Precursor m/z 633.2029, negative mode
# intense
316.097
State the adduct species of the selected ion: [2M-H]-. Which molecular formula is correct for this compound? C12H19N3O5S. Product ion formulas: 316.097 C12H18N3O5S-. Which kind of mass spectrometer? Bruker timsTOF Pro 2. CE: 20 eV. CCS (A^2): 233.2.
